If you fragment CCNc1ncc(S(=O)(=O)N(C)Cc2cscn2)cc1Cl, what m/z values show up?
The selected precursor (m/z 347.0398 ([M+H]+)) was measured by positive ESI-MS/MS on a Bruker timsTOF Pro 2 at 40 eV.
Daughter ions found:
# strong
98.0067 [C4H4NS+]
# medium
211.0097 70.9962
# weak
141.0221 [C6H6ClN2+] 240.0363 238.0209 239.0283
CCS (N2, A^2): 176.6
